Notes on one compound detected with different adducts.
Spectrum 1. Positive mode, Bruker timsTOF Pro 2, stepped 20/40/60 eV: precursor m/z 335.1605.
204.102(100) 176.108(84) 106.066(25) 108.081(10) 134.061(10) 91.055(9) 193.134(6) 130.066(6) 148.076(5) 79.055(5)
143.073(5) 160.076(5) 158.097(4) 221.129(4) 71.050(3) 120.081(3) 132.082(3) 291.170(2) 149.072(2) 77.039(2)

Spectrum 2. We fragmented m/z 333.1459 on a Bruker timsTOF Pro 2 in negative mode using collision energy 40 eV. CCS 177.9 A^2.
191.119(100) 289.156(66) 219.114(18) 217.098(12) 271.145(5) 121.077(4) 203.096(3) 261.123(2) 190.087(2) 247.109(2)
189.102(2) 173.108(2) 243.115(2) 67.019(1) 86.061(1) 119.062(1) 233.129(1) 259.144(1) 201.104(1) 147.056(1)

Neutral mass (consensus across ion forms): 334.1532 from 335.1605 as [M+H]+, 334.1532 from 333.1459 as [M-H]-
Q: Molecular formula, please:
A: C17H22N2O5
Q: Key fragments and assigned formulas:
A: from the [M-H]- precursor, 289.156 C16H21N2O3-; 271.145 C16H19N2O2-; 219.114 C12H15N2O2-; 217.098 C12H13N2O2-; 191.119 C11H15N2O-
Q: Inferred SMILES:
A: CC(C)(C(=O)O)C(=O)NCc1cccc(NC(=O)C2CCCO2)c1
